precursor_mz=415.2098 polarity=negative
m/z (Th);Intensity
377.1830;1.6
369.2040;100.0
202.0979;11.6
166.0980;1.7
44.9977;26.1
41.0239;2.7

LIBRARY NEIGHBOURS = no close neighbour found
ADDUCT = [M+HCOO]-
NEUTRAL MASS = 370.2117
FORMULA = C19H26N6O2
FRAGMENTS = 369.2040 C19H25N6O2-, 202.0979 C11H12N3O-
SMILES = Cc1nn(C)c(C)c1CC(=O)NC1CC(=O)N(C2CC2)C1c1ccnn1C
INSTRUMENT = Orbitrap ID-X
COLLISION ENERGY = 20% (normalized)
